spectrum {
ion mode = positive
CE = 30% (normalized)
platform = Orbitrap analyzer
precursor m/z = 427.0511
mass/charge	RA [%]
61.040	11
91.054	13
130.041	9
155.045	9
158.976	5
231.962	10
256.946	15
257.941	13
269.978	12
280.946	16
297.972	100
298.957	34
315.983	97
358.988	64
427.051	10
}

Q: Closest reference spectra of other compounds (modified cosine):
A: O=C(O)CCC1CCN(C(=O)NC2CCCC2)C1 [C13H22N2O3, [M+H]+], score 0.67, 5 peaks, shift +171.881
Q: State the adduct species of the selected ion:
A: [M+H]+
Q: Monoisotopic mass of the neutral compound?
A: 426.0440
Q: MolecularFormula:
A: C17H19IN2O3
Q: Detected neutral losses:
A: C5H8 (isoprene (C5H8)) to 358.988
Q: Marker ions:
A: 91.054 = benzyl/tropylium
Q: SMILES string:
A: CC1=C(C(=O)OC2CCCC2)C(c2cccc(I)c2)NC(=O)N1
Q: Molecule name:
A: cyclopentyl 4-(3-iodophenyl)-6-methyl-2-oxo-1,2,3,4-tetrahydropyrimidine-5-carboxylate
